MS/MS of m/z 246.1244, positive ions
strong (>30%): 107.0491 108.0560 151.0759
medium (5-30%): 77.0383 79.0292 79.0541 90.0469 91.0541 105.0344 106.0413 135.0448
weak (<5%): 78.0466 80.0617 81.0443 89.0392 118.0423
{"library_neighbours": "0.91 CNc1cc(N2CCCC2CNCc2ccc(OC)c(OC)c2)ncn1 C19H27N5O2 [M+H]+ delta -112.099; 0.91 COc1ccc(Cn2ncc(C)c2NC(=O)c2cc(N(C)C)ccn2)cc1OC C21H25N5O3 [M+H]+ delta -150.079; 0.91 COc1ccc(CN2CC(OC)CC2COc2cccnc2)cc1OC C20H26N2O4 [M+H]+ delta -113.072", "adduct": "[M+H]+", "formula": "C13H15N3O2", "diagnostic_ions": "107.0491 = hydroxybenzyl, 91.0541 = benzyl/tropylium, 77.0383 = phenyl", "smiles": "COc1ccc(CNc2ncccn2)cc1OC", "instrument": "Bruker timsTOF Pro 2", "collision_energy": "stepped 20/40/60 eV", "ccs": "153.5"}
